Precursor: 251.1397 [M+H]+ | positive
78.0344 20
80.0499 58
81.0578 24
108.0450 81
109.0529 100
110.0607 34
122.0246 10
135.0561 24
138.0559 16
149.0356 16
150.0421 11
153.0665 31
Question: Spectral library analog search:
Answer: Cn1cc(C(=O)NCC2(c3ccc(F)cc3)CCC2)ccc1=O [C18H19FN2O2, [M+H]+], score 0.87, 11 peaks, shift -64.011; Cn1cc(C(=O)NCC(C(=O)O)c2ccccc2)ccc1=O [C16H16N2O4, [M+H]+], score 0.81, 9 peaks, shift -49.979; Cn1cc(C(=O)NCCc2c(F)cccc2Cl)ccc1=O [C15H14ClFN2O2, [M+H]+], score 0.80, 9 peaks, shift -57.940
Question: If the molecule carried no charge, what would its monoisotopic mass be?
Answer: 250.1317
Question: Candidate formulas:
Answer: C10H19FN2O4 (-1.8 ppm), C13H18N2O3 (+2.7 ppm), C11H23O4P (-3.9 ppm); 10 CHNOPSFCl formulas within 10 ppm
Question: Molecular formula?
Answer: C13H18N2O3
Question: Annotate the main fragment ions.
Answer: 153.0665 C7H9N2O2+; 135.0561 C7H7N2O+; 110.0607 C6H8NO+; 109.0529 C6H7NO+; 108.0450 C6H6NO+; 81.0578 C5H7N+; 80.0499 C5H6N+; 78.0344 C5H4N+
Question: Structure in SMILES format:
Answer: c1(C(=O)NCC2(O)CCCC2)ccc(=O)n(C)c1
Question: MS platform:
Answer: Bruker timsTOF Pro 2
Question: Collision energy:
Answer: 60 eV
